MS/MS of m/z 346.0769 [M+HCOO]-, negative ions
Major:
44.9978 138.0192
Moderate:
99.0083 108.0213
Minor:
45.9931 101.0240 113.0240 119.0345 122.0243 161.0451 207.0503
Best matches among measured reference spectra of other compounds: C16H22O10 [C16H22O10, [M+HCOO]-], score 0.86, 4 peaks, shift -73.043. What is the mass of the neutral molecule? 301.0798. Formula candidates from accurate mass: C13H16FNO4S (+1.0 ppm), C16H13ClFN3 (+1.6 ppm), C9H21ClN3O2PS (+2.1 ppm), C13H14ClF2N3O (-2.2 ppm), C12H15NO8 (-3.6 ppm); 22 CHNOPSFCl formulas within 5 ppm. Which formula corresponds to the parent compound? C12H15NO8. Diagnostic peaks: 113.0240 = hexuronic-acid or hexose ring fragment. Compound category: Organic oxygen compounds > Organooxygen compounds > Carbohydrates and carbohydrate conjugates. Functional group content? alcohol, nitro, glycoside, benzene ring. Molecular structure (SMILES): O=[N+]([O-])c1ccccc1OC1OC(CO)C(O)C(O)C1O. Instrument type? Orbitrap ID-X. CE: stepped or merged NCE 15/20/60.
